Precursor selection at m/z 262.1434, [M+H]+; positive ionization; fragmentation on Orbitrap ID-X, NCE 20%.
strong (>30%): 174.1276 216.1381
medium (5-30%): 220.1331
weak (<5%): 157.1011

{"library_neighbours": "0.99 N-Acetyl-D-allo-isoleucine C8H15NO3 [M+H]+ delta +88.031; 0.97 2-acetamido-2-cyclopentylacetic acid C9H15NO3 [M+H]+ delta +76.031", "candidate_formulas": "C13H21F2NS (-0.6 ppm), C15H19NO3 (-1.4 ppm), C10H20ClN5O (+1.9 ppm), C10H19F4NO2 (+3.6 ppm); 7 CHNOPSFCl formulas within 5 ppm", "formula": "C15H19NO3", "fragments": "220.1331 C13H18NO2+; 216.1381 C14H18NO+; 174.1276 C12H16N+", "smiles": "CC(=O)NC1(C(=O)O)CCC(c2ccccc2)CC1", "name": "1-acetamido-4-phenylcyclohexane-1-carboxylic acid"}
